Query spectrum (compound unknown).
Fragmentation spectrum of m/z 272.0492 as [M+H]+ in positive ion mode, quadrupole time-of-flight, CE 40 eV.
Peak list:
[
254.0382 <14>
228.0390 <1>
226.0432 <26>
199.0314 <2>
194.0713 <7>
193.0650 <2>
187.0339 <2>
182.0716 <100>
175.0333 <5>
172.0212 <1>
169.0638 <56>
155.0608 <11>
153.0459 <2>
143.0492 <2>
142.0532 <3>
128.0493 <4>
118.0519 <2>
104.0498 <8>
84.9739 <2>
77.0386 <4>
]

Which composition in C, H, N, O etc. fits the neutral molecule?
C13H9N3O2S
SMILES:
O=C(O)c1csc(-c2cnn(-c3ccccc3)c2)n1
